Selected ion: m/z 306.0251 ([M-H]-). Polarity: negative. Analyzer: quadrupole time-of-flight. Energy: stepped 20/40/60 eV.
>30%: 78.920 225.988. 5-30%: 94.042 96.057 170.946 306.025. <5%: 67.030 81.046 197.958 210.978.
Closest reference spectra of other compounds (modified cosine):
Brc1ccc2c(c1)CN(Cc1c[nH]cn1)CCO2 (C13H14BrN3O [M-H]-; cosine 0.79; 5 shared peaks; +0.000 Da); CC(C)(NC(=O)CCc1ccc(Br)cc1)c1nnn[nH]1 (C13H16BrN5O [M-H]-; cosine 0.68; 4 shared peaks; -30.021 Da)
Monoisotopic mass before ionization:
307.0320
So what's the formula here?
C13H14BrN3O
MS2 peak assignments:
225.988 C9H9BrNO-, 170.946 C6H4BrO-, 96.057 C4H6N3-, 94.042 C4H4N3-, 78.920 Br-
Groups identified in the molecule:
secondary amine; benzene ring; pyrazole; aryl bromide
What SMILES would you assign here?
C1COc2c(Br)cccc2C1NCc1cc[nH]n1
